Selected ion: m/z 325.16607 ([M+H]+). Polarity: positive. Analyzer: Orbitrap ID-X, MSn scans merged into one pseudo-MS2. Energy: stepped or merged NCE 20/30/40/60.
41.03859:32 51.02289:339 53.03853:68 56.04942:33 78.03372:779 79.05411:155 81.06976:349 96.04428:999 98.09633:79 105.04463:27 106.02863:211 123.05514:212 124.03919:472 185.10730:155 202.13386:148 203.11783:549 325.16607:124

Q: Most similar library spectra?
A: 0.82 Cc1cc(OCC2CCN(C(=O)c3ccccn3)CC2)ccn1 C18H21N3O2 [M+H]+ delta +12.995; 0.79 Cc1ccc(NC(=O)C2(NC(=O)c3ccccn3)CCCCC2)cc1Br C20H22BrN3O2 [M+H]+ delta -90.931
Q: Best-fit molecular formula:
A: C18H20N4O2
Q: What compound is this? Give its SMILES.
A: O=C(NC1CCCCC1NC(=O)c1ccccn1)c1ccccn1
